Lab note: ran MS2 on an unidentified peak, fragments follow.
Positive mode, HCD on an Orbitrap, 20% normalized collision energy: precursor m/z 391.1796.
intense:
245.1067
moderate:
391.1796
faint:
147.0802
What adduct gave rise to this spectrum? [M+H]+. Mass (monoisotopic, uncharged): 390.1726. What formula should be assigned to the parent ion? C19H27N4O3S+. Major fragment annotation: 245.1067 C9H17N4O2S+. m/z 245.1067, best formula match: C9H17N4O2S+. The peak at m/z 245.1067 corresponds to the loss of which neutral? C10H10O. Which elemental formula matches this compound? C19H26N4O3S. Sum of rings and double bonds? 9. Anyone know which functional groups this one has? amide, sulfonamide, benzene ring, imidazole. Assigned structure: Cn1cnc(S(=O)(=O)N2CCCN(C(=O)CCCc3ccccc3)CC2)c1.
